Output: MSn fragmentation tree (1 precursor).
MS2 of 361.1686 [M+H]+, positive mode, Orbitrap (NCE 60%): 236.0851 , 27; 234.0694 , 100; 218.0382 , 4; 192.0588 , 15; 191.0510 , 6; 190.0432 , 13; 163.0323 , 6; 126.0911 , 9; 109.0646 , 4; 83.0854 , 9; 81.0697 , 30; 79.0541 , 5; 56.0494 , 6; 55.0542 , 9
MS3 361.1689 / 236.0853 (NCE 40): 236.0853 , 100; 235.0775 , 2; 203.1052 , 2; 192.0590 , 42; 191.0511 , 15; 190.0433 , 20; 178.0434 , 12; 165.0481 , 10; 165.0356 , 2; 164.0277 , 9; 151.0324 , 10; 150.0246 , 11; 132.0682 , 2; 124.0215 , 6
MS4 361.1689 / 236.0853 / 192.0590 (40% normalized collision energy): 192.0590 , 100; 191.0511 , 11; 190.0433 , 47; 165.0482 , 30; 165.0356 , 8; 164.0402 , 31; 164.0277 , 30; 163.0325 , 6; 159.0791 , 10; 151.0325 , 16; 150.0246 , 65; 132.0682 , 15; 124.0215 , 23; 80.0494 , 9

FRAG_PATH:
C18H25N4O2S+, minus C7H11NO gives C11H14N3OS+, minus C2H4O gives C9H10N3S+
{"formula": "C18H24N4O2S", "smiles": "NC1CCCC(C(=O)Nc2ccc3nc(N4CCOCC4)sc3c2)C1"}
